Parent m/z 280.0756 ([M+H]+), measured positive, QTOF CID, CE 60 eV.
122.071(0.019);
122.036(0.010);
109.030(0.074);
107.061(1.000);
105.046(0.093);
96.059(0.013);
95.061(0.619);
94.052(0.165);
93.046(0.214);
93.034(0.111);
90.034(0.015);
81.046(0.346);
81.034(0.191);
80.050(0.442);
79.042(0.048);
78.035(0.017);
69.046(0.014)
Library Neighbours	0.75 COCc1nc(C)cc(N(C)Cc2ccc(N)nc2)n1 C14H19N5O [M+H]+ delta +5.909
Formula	C12H13N3O3S
Smiles	c1c[nH]nc1C1CN(S(=O)(=O)c2ccccc2O)C1
Name	2-{[3-(1H-pyrazol-3-yl)azetidin-1-yl]sulfonyl}phenol
